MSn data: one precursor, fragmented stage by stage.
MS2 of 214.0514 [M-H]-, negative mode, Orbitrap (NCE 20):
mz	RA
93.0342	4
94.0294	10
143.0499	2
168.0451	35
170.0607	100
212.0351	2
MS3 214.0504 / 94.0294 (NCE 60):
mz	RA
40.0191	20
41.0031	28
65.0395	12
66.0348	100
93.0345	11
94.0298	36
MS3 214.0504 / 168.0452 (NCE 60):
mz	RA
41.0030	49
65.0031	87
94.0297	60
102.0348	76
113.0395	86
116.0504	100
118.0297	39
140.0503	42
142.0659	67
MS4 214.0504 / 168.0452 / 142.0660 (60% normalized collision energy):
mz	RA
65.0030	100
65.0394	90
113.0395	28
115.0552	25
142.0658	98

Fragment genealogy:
C12H8NO3-, minus C7H4O2 gives C5H4NO-
C12H8NO3-, minus CH2O2 gives C11H6NO-
Molecular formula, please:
C12H9NO3
Deduced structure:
c1ccccc1Oc1cnccc1C(=O)O
